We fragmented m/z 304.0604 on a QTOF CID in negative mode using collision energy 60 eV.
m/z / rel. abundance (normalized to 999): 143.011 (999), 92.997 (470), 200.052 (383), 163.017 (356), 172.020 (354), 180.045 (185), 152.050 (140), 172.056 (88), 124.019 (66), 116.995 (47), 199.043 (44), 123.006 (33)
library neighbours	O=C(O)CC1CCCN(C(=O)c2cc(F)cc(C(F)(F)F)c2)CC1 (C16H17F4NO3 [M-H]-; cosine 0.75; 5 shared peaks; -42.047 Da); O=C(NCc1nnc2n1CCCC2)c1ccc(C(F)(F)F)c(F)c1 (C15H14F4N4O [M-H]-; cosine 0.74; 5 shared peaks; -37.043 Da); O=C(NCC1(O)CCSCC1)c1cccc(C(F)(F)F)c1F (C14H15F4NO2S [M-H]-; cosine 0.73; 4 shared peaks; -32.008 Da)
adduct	[M-H]-
candidate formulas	C13H11F4NO3 (+0.6 ppm), C11H8FN7O3 (+1.3 ppm), C10H21ClFNO2S2 (-3.1 ppm), C18H11NO4 (-3.7 ppm), C7H17Cl2N5O4 (+6.3 ppm); 57 CHNOPSFCl formulas within 10 ppm
formula	C13H11F4NO3
precursor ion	C13H10F4NO3-
smiles	O=C(O)C1CCCN1C(=O)c1cc(F)cc(C(F)(F)F)c1
